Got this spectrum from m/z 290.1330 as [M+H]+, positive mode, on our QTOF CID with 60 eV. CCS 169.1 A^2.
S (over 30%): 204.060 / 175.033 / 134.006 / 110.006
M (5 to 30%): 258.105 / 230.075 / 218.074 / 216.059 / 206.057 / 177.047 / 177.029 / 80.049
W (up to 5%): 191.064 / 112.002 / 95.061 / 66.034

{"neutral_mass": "289.1249", "precursor_ion": "C15H20N3OS+", "fragments": "230.075 C12H12N3S+, 204.060 C10H10N3S+, 175.033 C9H7N2S+", "formula": "C15H19N3OS", "rdbe": "8", "groups": "methoxy; piperidine; thiophene; pyrimidine", "smiles": "COC1CCN(c2cc(C)nc(-c3cccs3)n2)CC1"}
